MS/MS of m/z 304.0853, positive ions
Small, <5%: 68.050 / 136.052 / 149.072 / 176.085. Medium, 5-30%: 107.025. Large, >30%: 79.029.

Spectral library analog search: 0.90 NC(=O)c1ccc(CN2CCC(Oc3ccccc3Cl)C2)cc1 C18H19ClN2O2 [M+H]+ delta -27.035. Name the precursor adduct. [M+H]+. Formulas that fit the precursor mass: C15H14ClN3O2 (+1.9 ppm), C11H7F2N9 (-4.0 ppm), C8H16F2N3O5P (-5.1 ppm), C9H14F4N3O2P (+6.8 ppm), C9H21NO6S2 (-9.9 ppm); 51 CHNOPSFCl formulas within 10 ppm. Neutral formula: C15H14ClN3O2. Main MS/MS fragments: 107.025 C5H3N2O+; 79.029 C4H3N2+. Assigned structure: c1cnc(C(=O)N2CCC(Oc3cccc(Cl)c3)C2)cn1. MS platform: Bruker timsTOF Pro 2. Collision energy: 40 eV. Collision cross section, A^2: 168.6.
